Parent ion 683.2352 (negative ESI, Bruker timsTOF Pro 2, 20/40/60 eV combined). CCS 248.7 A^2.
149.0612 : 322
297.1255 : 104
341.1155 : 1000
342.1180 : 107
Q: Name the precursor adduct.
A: [2M-H]-
Q: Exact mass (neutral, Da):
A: 342.1216
Q: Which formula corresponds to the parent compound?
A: C18H18N2O5
Q: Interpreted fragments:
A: 341.1155 C18H17N2O5-; 297.1255 C17H17N2O3-; 149.0612 C9H9O2-
Q: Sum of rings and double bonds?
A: 11
Q: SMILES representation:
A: CC(C)(CNC(=O)c1cccc(C(=O)O)n1)c1ccc2c(c1)OCO2
Q: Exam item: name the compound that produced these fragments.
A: 6-{[2-(1,3-dioxaindan-5-yl)-2-methylpropyl]carbamoyl}pyridine-2-carboxylic acid
